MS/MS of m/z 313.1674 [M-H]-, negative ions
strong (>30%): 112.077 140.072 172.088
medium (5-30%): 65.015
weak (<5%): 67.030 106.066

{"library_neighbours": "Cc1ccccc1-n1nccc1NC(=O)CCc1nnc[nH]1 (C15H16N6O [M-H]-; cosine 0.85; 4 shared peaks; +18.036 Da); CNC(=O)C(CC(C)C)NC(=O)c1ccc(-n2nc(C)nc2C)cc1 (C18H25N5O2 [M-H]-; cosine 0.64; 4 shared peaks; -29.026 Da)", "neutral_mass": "314.1743", "candidate_formulas": "C17H22N4O2 (+1.3 ppm), C14H23FN4O3 (-2.4 ppm), C16H27ClN2O2 (-4.5 ppm); 29 CHNOPSFCl formulas within 10 ppm", "formula": "C17H22N4O2", "precursor_ion": "C17H21N4O2-", "fragments": "172.088 C10H10N3-; 140.072 C7H10NO2-; 112.077 C6H10NO-", "smiles": "CCCNC(=O)CCC(=O)Nc1ccnn1-c1ccccc1C", "name": "N'-[1-(2-methylphenyl)-1H-pyrazol-5-yl]-N-propylbutanediamide", "instrument": "Bruker timsTOF Pro 2", "collision_energy": "40 eV", "ccs": "176.2"}
